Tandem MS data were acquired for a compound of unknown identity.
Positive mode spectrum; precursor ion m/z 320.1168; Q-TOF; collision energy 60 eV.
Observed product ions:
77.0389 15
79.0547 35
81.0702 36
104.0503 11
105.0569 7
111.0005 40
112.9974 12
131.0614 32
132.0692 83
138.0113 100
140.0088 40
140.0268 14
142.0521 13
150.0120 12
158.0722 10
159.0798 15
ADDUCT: [M+H]+
FORMULA: C16H18ClN3O2
SMILES: CC1CC(C(=O)Nc2cnn(-c3ccccc3Cl)c2)CCO1
